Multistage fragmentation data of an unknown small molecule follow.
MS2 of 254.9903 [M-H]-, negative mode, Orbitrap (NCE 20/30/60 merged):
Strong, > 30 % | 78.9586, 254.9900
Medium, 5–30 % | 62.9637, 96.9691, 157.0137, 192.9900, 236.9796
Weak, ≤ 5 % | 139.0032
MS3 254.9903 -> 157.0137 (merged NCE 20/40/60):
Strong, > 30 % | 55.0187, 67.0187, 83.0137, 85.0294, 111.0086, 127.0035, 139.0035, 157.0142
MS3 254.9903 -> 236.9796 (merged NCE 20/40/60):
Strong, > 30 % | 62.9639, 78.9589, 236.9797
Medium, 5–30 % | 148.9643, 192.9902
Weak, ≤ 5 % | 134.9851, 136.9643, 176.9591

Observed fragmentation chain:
C6H8O9P- -(H3O4P)-> C6H5O5-
C6H8O9P- -(H2O)-> C6H6O8P-
{"formula": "C6H9O9P", "smiles": "O=C1OC(C(O)CO)C(O)=C1OP(=O)(O)O", "name": "L-Ascorbic acid 2-phosphate"}
